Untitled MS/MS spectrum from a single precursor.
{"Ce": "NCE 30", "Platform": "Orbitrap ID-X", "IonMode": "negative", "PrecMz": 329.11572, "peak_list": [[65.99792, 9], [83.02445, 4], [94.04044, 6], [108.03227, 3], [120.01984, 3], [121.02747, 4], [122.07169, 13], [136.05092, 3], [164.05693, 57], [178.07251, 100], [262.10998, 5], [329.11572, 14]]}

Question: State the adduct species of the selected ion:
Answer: [M-H]-
Question: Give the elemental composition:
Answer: C15H15FN6O2
Question: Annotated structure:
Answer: CCn1nnc2c(=O)n(CC(=O)NCc3ccc(F)cc3)cnc21
